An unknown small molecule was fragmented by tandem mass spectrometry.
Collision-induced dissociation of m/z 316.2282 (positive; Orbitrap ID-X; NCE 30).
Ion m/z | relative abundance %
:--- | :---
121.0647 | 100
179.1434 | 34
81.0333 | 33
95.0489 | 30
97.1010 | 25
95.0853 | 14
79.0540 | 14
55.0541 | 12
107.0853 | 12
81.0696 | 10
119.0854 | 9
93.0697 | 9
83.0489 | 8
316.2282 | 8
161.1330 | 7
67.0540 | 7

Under [M+H]+, neutral M equals 316.2282 - 1.0073 = 315.2209 Da.
Candidate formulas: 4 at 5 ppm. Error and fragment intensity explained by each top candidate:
C17H30FNO3 -0.2 ppm, 64%
C13H29N7S +1.3 ppm, 36%
C20H29NO2 +3.5 ppm, 100%
C20H29NO2 (+3.5 ppm, RDBE 7) gives the best fit to the product ions.
Reading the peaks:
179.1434 C12H19O+, loss of C8H11NO
121.0647 C8H9O+, loss of C12H21NO
97.1010 C7H13+, loss of C13H17NO2
95.0489 C6H7O+, loss of C14H23NO
81.0333 C5H5O+, loss of C15H25NO
Substructure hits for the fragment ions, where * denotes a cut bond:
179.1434 *C(=O)C=CC=CCCCCCCC
121.0647 *CCc1ccc(O)cc1
97.1010 *CCCCCCC
95.0489 *c1ccc(O)cc1
Compound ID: (2E,4E)-N-[2-(4-hydroxyphenyl)ethyl]dodeca-2,4-dienamide; molecular formula C20H29NO2; SMILES CCCCCCCC=CC=CC(=O)NCCc1ccc(O)cc1
Compound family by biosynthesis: Alkaloids > Peptide alkaloids
